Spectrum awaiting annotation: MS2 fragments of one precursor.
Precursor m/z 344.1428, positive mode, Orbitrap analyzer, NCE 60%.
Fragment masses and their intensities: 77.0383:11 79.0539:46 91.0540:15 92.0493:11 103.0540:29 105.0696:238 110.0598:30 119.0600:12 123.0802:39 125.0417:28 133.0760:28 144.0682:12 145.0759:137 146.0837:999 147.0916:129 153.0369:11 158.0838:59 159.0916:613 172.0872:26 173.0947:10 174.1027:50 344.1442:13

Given [M+H]+, one obtains M = 344.1428 - 1.0073 = 343.1355 Da.
Mass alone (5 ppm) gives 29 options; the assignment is C18H21N3O2S, error +0.2 ppm, RDBE 10.
Peak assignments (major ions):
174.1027 C10H12N3+, loss of C8H10O2S
159.0916 C10H11N2+, loss of C8H11NO2S
158.0838 C10H10N2+, loss of C8H12NO2S
147.0916 C9H11N2+, loss of C9H11NO2S
146.0837 C9H10N2+, loss of C9H12NO2S
145.0759 C9H9N2+, loss of C9H13NO2S
105.0696 C8H9+, loss of C10H13N3O2S
Rough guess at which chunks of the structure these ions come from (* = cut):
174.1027 *NCCc1cn2cccc(C)c2n1
159.0916 *CCc1cn2cccc(C)c2n1
158.0838 *CCc1cn2cccc(C)c2n1
147.0916 *Cc1cn2cccc(C)c2n1
Hence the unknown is Cc1ccc(S(=O)(=O)NCCc2cn3cccc(C)c3n2)c(C)c1, corresponding to C18H21N3O2S.
